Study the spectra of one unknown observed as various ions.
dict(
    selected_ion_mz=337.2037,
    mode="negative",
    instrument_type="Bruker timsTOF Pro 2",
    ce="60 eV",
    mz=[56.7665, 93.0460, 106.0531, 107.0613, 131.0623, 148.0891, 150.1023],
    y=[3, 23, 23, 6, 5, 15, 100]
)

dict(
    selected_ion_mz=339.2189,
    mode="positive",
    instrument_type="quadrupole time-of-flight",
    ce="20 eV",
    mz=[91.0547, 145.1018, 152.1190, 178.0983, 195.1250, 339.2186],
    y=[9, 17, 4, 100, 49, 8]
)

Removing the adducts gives 338.2110 from 337.2037 as [M-H]-, 338.2116 from 339.2189 as [M+H]+.
Q: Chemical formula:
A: C20H26N4O
Q: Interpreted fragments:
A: from the [M-H]- precursor, 150.1023 C8H12N3-; 148.0891 C8H10N3-; 107.0613 C6H7N2-; 106.0531 C6H6N2-; 93.0460 C5H5N2-
Q: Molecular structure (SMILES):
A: O=C(NC(c1ccccc1)C1CCC1)N1CCC(c2c[nH]cn2)CC1
Q: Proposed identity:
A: N-[cyclobutyl(phenyl)methyl]-4-(1H-imidazol-4-yl)piperidine-1-carboxamide
